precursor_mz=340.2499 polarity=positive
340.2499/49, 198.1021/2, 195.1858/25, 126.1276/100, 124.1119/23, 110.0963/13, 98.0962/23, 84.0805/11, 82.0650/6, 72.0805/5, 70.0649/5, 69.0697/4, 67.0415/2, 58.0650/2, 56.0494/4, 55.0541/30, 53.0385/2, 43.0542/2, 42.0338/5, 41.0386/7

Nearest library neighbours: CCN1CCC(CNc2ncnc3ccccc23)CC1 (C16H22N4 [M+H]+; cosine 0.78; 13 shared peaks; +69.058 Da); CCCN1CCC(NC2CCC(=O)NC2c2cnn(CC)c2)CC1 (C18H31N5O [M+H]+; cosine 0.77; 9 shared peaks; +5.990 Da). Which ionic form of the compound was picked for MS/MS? [M+H]+. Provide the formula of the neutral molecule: C20H29N5. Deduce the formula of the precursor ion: C20H30N5+. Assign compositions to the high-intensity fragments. 195.1858 C12H23N2+; 126.1276 C8H16N+; 124.1119 C8H14N+; 98.0962 C6H12N+; 55.0541 C4H7+. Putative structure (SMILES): CCCN1CCC(N2CCCC2c2nc(-c3ccccc3)n[nH]2)CC1. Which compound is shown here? 4-[2-(5-PHENYL-4H-1,2,4-TRIAZOL-3-YL)PYRROLIDIN-1-YL]-1-PROPYLPIPERIDINE. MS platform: Orbitrap ID-X, MSn scans merged into one pseudo-MS2. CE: NCE 20/30/40/60 merged.
